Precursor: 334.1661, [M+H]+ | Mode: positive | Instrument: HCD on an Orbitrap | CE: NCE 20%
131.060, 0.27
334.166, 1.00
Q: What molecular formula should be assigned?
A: C19H19N5O
Q: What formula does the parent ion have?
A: C19H20N5O+
Q: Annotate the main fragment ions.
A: 131.060 C8H7N2+
Q: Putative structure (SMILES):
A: c1ccc2oc(N3CCN(Cc4cn5ccccc5n4)CC3)nc2c1
